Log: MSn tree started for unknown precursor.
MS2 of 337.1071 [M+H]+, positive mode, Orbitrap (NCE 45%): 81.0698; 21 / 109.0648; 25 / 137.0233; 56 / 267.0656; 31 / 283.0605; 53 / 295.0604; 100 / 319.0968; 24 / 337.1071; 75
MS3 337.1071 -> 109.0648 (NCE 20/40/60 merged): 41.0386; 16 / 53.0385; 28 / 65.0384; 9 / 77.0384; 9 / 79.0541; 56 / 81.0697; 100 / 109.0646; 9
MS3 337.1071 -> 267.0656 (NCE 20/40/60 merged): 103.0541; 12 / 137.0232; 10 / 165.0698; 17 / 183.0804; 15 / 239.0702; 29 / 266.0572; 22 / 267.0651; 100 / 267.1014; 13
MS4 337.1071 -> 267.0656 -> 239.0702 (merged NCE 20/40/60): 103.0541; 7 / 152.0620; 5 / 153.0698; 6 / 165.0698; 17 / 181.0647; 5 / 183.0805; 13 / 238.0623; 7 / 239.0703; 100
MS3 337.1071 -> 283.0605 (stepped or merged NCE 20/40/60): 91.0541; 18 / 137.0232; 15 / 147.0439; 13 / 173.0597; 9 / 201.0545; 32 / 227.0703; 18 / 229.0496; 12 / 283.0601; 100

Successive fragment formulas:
C20H17O5+ -(C4H6O)-> C16H11O4+ -(CO)-> C15H11O3+
C20H17O5+ -(C4H6)-> C16H11O5+
FORMULA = C20H16O5
CLASS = Phenylpropanoids and polyketides / Isoflavonoids
NP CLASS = Shikimates and Phenylpropanoids; Isoflavonoids; Isoflavones
SMILES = CC1(C)C=Cc2c(ccc(-c3coc4cc(O)ccc4c3=O)c2O)O1
NAME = Glabrone
MAIN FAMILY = Fabaceae
